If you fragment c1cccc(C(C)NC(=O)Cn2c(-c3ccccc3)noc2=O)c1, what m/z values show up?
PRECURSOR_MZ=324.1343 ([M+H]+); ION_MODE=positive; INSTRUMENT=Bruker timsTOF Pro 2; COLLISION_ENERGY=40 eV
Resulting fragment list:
MZ <- c(105.070, 131.062, 119.060, 148.087, 79.055, 117.071)
intensity <- c(1.00, 0.14, 0.11, 0.06, 0.04, 0.02)
CCS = 182.0
